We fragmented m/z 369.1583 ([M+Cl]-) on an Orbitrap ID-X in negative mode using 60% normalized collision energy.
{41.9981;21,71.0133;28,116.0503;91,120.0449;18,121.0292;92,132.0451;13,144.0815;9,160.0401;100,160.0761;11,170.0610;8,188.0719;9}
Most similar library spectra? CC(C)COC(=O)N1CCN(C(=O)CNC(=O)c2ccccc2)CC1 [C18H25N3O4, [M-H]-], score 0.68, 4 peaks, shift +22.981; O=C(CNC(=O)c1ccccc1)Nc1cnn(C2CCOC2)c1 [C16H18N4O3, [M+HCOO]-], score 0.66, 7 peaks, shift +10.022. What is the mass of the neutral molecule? 334.1893. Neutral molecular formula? C18H26N2O4. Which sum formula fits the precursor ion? C18H26ClN2O4-. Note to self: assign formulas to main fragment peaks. 160.0401 C9H6NO2-, 116.0503 C8H6N-, 71.0133 C3H3O2-. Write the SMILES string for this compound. CCCN(CCC)C(=O)C(CCC(=O)O)NC(=O)c1ccccc1. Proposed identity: proglumide.
